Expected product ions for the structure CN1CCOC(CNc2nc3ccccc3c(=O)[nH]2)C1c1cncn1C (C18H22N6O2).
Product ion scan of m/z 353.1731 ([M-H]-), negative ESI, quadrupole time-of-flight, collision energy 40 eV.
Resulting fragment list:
[
m/z: 160.051 | I: 45 <C8H6N3O->
m/z: 184.052 | I: 72 <C10H6N3O->
m/z: 196.054 | I: 5 <C11H6N3O->
m/z: 251.094 | I: 13 <C14H11N4O->
m/z: 264.090 | I: 100 <C14H10N5O->
m/z: 278.105 | I: 28 <C15H12N5O->
m/z: 279.113 | I: 83
m/z: 353.173 | I: 6 <C18H21N6O2->
]
CCS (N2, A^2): 184.6
